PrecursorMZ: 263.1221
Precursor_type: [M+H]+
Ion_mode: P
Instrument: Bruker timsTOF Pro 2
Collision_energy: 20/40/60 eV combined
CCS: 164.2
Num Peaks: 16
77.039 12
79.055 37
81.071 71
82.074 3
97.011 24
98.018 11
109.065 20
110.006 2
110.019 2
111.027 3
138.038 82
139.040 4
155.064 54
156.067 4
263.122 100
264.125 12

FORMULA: C14H18N2OS
GROUPS: amide, thiazole
SMILES: O=C(NCc1nc(C2CC2)cs1)C1CC1C1CC1
